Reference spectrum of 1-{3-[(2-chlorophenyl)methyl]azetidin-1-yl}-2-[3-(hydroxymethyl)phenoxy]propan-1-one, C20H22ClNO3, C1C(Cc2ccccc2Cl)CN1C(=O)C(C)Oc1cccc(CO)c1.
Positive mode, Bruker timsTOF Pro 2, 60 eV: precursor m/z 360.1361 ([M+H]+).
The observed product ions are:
(125.0162,1000) C7H6Cl+,(91.0552,568) C7H7+,(130.0773,347) C10H10+,(89.0398,322) C7H5+,(129.0704,280) C10H9+,(115.0547,221) C9H7+,(77.0394,184) C6H5+,(128.0628,178) C10H8+,(117.0703,135) C9H9+,(105.0706,130) C8H9+,(107.0498,127) C7H7O+,(79.0550,100) C6H7+
Collision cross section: 187.5
